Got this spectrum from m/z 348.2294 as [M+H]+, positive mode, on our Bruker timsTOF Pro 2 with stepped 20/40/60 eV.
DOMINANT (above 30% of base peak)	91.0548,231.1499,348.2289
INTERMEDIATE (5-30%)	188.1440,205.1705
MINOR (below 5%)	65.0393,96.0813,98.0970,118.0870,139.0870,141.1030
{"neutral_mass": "347.2209", "precursor_ion": "C19H30N3O3+", "fragments": "231.1499 C14H19N2O+; 205.1705 C13H21N2+; 188.1440 C13H18N+; 139.0870 C7H11N2O+; 91.0548 C7H7+", "diagnostic_ions": "91.0548 = benzyl/tropylium", "formula": "C19H29N3O3", "rdbe": "7", "groups": "alcohol, tertiary amine, urea, benzene ring, pyrrolidine", "smiles": "CC(NC(=O)NCC1(CO)COC1)C1CCN(Cc2ccccc2)C1", "name": "1-[1-(1-benzylpyrrolidin-3-yl)ethyl]-3-{[3-(hydroxymethyl)oxetan-3-yl]methyl}urea"}
